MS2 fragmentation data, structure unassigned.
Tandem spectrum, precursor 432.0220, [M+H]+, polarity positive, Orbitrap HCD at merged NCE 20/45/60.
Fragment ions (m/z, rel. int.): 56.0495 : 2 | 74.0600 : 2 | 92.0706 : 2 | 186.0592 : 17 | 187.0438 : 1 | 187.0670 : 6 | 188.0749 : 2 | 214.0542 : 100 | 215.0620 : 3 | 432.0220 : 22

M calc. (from [M+H]+): 432.0220 - 1.0073 = 431.0147 Da
Elemental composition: C15H15FIN3O3, +1.2 ppm, RDBE 9.
The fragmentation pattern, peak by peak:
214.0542 C12H7FN2O+, loss of C3H9INO2
187.0670 C11H8FN2+, loss of C4H8INO3
186.0592 C11H7FN2+, loss of C4H9INO3
Structural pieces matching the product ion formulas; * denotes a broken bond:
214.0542 *C(=O)c1ccncc1Nc1ccc(*)cc1F
187.0670 *c1ccc(Nc2cnccc2*)c(F)c1
186.0592 *c1ccc(Nc2cnccc2*)c(F)c1
The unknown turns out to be Pimasertib; its formula is C15H15FIN3O3 and its SMILES is O=C(NCC(O)CO)c1ccncc1Nc1ccc(I)cc1F.
Classification: Organoheterocyclic compounds > Pyridines and derivatives > Pyridinecarboxylic acids and derivatives
